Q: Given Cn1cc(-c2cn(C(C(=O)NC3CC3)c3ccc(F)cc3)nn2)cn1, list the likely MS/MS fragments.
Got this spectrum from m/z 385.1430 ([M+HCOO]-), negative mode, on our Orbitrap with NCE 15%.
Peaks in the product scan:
-----
[44.998, 5]
[105.045, 4]
[132.056, 12]
[228.094, 100]
[256.100, 67]
[300.090, 2]
[339.137, 99]
-----
